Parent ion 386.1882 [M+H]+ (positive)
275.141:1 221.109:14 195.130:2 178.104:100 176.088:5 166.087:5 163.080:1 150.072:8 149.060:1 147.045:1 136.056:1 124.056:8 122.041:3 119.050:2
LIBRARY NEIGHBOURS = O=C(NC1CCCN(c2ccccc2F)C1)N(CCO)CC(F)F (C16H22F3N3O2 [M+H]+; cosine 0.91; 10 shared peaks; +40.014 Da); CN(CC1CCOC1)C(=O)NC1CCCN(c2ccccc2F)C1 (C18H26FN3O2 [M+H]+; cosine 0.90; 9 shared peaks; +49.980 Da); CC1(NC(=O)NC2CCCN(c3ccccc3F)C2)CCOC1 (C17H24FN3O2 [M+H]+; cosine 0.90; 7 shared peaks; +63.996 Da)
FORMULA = C21H24FN3O3
FRAGMENTS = 221.109 C12H14FN2O+, 178.104 C11H13FN+, 176.088 C11H11FN+, 150.072 C9H9FN+, 124.056 C7H7FN+
SMILES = O=C(NCC1COc2ccccc2O1)NC1CCN(c2ccc(F)cc2)CC1
INSTRUMENT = Bruker timsTOF Pro 2
COLLISION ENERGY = 40 eV
CCS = 186.8
